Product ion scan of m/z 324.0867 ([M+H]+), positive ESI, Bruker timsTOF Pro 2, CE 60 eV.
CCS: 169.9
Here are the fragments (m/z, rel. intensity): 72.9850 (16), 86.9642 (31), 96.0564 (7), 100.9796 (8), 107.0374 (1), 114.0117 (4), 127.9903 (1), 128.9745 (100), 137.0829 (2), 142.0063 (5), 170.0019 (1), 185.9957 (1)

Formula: C13H14ClN5O3
Smiles: CNC(=O)C1Cn2c(C)nnc2CN1C(=O)c1ccoc1Cl
